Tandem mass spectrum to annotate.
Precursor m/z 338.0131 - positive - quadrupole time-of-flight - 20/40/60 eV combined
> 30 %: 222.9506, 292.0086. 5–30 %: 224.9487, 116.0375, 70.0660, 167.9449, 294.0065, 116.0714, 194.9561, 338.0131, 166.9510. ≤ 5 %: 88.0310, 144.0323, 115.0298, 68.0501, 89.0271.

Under [M+H]+, neutral M equals 338.0131 - 1.0073 = 337.0058 Da.
Allowing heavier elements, C13H12BrN3O3 fits at -1.1 ppm (RDBE 9).
Breaking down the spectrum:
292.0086 C12H11BrN3O+, loss of formic acid (or H2O + CO) (CH2O2)
222.9506 C8H4BrN2O+, loss of C5H9NO2
194.9561 C7H4BrN2+, loss of C6H9NO3
116.0714 C5H10NO2+, loss of C8H3BrN2O
116.0375 C7H4N2+, loss of C6H9BrNO3
70.0660 C4H8N+, loss of C9H5BrN2O3; pyrrolinium (proline/pyrrolidine immonium)
Possible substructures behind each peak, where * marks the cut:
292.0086 *C1CCCN1C(=O)c1n[nH]c2ccc(Br)cc12
222.9506 *C(=O)c1n[nH]c2ccc(Br)cc12
194.9561 *c1n[nH]c2ccc(Br)cc12
116.0714 *N1CCCC1C(=O)O
Our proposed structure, O=C(O)C1CCCN1C(=O)c1n[nH]c2ccc(Br)cc12, matches the formula C13H12BrN3O3.
